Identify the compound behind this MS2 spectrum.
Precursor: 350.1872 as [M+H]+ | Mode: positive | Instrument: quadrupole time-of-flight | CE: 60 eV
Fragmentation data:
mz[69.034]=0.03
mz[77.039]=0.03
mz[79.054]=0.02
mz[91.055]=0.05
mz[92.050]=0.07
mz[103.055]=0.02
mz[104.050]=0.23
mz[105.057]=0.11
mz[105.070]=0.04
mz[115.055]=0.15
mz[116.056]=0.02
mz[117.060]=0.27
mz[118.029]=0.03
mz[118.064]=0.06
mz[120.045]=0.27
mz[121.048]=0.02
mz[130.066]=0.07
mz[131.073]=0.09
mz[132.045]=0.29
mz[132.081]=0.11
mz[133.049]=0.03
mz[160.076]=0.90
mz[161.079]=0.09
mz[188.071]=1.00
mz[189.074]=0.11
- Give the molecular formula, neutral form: C21H23N3O2
- What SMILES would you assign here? O=C(c1ccc(N2CCCC2=O)cc1)N1CCC(c2ccccn2)CC1
